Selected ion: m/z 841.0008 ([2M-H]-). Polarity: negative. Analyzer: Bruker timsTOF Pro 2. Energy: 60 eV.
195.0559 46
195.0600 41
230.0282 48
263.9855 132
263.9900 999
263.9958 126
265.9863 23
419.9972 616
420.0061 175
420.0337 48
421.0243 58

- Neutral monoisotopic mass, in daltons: 421.0055
- So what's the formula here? C18H13Cl2N3O3S
- Enter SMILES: O=C(Nc1cccnc1)c1cc(S(=O)(=O)Nc2ccc(Cl)cc2)ccc1Cl
